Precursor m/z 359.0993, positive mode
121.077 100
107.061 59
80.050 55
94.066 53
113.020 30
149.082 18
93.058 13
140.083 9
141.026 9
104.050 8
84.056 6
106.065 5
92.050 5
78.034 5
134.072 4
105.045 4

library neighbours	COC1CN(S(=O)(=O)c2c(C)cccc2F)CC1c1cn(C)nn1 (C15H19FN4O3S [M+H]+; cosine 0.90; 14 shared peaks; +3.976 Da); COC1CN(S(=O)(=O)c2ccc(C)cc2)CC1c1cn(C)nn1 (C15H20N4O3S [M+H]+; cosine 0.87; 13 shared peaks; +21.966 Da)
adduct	[M+H]+
candidate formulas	C16H17ClF6 (-0.8 ppm), C14H16F2N4O3S (+2.5 ppm), C13H18ClF3N2O4 (+3.6 ppm), C25H11FN2 (+3.9 ppm); 120 CHNOPSFCl formulas within 10 ppm
formula	C14H16F2N4O3S
smiles	COC1CN(S(=O)(=O)c2cccc(F)c2F)CC1c1cn(C)nn1
instrument	Bruker timsTOF Pro 2
collision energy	60 eV
ccs	175.3
